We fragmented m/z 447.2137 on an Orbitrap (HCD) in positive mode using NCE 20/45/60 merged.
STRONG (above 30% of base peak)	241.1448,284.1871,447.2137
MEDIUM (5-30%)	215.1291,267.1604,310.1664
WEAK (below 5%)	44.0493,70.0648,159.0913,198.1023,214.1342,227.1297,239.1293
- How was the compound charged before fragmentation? [M+H]+
- Which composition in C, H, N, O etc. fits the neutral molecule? C24H26N6O3
- What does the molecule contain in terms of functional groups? aniline nitrogen, urea, benzene ring, piperazine, pyrimidine
- Give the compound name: N-(2H-1,3-BENZODIOXOL-5-YL)-4-{6-METHYL-2-[(4-METHYLPHENYL)AMINO]PYRIMIDIN-4-YL}PIPERAZINE-1-CARBOXAMIDE
- Structural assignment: Cc1ccc(Nc2nc(C)cc(N3CCN(C(=O)Nc4ccc5c(c4)OCO5)CC3)n2)cc1
